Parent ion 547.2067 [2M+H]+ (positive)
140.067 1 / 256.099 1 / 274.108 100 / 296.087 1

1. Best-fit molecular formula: C15H15NO4
2. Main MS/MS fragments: 274.108 C15H16NO4+
3. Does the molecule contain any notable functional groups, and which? carboxylic acid, amide, benzene ring, piperidine, furan
4. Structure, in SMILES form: C1CN(C(=O)c2coc3ccccc23)CCC1C(=O)O
5. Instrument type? Bruker timsTOF Pro 2
6. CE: 20 eV
7. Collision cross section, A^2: 223.1
